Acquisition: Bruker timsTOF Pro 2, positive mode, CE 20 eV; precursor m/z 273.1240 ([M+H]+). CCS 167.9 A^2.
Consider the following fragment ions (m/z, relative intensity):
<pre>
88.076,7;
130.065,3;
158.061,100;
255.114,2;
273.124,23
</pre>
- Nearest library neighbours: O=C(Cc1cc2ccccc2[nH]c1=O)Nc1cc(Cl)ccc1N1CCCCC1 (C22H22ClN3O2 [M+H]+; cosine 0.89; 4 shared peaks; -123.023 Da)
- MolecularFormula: C15H16N2O3
- Annotate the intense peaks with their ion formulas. 158.061 C10H8NO+, 130.065 C9H8N+, 88.076 C4H10NO+
- What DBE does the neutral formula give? 9
- Best-matching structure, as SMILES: Cc1ccc(-c2cc(C(=O)N3CCC(O)C3)on2)cc1
